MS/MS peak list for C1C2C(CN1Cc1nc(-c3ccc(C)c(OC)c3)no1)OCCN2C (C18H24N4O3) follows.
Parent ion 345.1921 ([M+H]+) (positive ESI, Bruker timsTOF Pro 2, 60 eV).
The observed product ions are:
80.050:8[C5H6N+] 82.066:7[C5H8N+] 84.044:2[C4H6NO+] 84.082:18[C5H10N+] 94.065:15[C6H8N+] 112.076:100[C6H10NO+] 155.119:2[C8H15N2O+]
CCS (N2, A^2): 190.6
